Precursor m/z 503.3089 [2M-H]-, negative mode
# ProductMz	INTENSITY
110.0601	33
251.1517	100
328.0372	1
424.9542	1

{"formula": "C12H20N4O2", "smiles": "CC(NC(=O)CC1(O)CCCCC1)c1nc[nH]n1", "instrument": "Bruker timsTOF Pro 2", "collision_energy": "20/40/60 eV combined", "ccs": "230.8"}
